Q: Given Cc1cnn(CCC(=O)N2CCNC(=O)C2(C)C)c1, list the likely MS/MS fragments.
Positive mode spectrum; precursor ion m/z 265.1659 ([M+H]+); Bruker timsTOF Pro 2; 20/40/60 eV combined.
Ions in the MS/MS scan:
ms2:
  - mz: 83.0609
    intensity: 0.68
  - mz: 95.0608
    intensity: 0.03
  - mz: 97.0766
    intensity: 0.04
  - mz: 98.0604
    intensity: 0.21
  - mz: 112.0761
    intensity: 0.17
  - mz: 137.0713
    intensity: 1.00
  - mz: 155.1182
    intensity: 0.14
  - mz: 183.1132
    intensity: 0.34
  - mz: 265.1662
    intensity: 0.11
